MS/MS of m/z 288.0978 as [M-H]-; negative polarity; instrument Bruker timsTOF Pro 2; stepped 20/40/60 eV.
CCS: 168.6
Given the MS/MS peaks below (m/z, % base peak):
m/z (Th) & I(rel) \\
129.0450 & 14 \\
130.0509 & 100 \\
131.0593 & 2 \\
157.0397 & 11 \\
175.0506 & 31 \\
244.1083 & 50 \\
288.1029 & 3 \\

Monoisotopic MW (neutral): 289.1063
Q: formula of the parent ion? C14H14N3O4-
Base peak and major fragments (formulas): 244.1083 C13H14N3O2-, 130.0509 C5H8NO3-, 129.0450 C8H5N2-
What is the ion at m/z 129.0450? C8H5N2-
Observed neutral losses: CO2 (carbon dioxide) to 244.1083
Formula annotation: C14H15N3O4
RDBE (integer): 9
Functional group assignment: carboxylic acid, amide, pyridine, morpholine
Elucidated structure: O=C(O)C1COCCN1C(=O)Cc1c[nH]c2ncccc12
